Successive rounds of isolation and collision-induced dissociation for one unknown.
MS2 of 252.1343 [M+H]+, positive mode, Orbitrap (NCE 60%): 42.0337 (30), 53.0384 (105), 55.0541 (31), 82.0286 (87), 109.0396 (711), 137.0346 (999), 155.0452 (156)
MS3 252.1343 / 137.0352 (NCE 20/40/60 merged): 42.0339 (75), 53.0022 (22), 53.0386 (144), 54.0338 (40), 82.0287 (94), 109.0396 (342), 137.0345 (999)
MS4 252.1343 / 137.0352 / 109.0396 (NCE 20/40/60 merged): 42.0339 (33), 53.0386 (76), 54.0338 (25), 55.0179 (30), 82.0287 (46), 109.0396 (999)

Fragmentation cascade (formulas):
C12H18N3O3+, minus C6H13NO gives C6H5N2O2+, minus CO gives C5H5N2O+
Which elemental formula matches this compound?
C12H17N3O3
Resolved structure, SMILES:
CC1CCN(C(=O)c2c(C(=O)O)cnn2C)CC1
